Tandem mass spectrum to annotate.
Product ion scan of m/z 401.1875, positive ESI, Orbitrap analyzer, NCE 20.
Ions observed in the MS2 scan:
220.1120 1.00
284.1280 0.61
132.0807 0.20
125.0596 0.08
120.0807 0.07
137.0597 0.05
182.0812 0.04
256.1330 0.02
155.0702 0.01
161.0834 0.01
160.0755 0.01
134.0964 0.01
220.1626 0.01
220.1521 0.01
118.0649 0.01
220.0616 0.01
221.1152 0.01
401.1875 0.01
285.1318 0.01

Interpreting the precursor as [M+H]+ gives M = 401.1875 - 1.0073, i.e. 400.1802 Da.
Even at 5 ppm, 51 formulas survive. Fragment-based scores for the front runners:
C22H25FN2O4 +1.0 ppm, 99%
C12H26F2N8O3S -3.6 ppm, 90%
C25H24N2O3 +3.8 ppm, 99%
Equal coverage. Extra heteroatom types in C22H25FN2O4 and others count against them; C25H24N2O3 stands (+3.8 ppm, RDBE 15).
Reading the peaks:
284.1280 C17H18NO3+, loss of C8H7N
220.1120 C16H14N+, loss of C9H11NO3
182.0812 C9H12NO3+, loss of C16H13N
137.0597 C8H9O2+, loss of C17H16N2O
132.0807 C9H10N+, loss of C16H15NO3
125.0596 C7H9O2+, loss of C18H16N2O
120.0807 C8H10N+, loss of C17H15NO3
Structural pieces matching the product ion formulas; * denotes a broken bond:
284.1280 *C(CNC(=O)COc1ccccc1OC)c1ccccc1
220.1120 *CC(c1ccccc1)c1c[nH]c2ccccc12
182.0812 *NC(=O)COc1ccccc1OC
137.0597 *COc1ccccc1OC
Structure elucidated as COc1ccccc1OCC(=O)NCC(c1ccccc1)c1c[nH]c2ccccc12; its formula is C25H24N2O3.
